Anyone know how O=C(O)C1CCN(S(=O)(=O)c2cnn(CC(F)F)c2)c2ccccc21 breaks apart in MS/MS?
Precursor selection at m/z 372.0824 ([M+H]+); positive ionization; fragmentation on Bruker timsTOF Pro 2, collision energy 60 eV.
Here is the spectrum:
strong (>30%): 132.081
medium (5-30%): 117.058 130.066
weak (<5%): 91.055 115.055 118.066 132.050
CCS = 184.7
